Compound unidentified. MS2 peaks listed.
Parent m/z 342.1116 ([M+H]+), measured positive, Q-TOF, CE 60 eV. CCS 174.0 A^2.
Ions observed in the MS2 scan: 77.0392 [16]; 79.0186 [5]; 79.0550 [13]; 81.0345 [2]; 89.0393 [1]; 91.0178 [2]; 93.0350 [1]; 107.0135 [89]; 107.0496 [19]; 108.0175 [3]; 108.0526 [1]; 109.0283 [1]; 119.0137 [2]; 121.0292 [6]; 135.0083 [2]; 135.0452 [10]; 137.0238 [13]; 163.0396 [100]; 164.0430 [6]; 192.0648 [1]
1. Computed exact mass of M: 341.1045
2. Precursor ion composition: C14H20N3O5S+
3. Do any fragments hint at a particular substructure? 77.0392 = phenyl
4. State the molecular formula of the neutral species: C14H19N3O5S
5. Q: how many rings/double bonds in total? 7
6. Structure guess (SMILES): c1ccc2c(c1C(=O)N1CCN(S(=O)(=O)NC)CC1)OCCO2
7. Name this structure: 4-(2,3-dihydro-1,4-benzodioxine-5-carbonyl)-N-methylpiperazine-1-sulfonamide
